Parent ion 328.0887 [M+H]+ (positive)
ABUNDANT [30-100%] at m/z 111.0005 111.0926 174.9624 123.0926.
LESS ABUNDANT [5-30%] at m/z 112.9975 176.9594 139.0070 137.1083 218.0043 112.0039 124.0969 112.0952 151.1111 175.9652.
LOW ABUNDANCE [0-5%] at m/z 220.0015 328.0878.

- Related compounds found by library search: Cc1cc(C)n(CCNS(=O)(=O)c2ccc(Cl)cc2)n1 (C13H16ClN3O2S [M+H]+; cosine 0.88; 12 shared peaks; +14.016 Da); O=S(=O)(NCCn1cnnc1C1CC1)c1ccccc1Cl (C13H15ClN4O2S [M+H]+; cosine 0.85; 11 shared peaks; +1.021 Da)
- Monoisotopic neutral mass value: 327.0808
- Possible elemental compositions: C14H18ClN3O2S (+1.8 ppm), C8H13F3N7O2P (-1.9 ppm), C11H16ClF6NO (-3.2 ppm), C9H18FN5O3S2 (-6.4 ppm); 71 CHNOPSFCl formulas within 10 ppm
- Which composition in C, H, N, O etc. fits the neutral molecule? C14H18ClN3O2S
- Formula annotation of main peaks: 218.0043 C8H9ClNO2S+, 174.9624 C6H4ClO2S+, 137.1083 C8H13N2+, 123.0926 C7H11N2+, 111.0926 C6H11N2+
- Functional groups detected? sulfonamide; benzene ring; pyrazole; aryl chloride
- SMILES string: Cc1nn(CCNS(=O)(=O)c2ccc(Cl)cc2)c(C)c1C
- Molecule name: [(4-chlorophenyl)sulfonyl][2-(3,4,5-trimethylpyrazolyl)ethyl]amine
- Which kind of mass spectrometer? Bruker timsTOF Pro 2
- Collision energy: 40 eV
- Collision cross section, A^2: 173.5
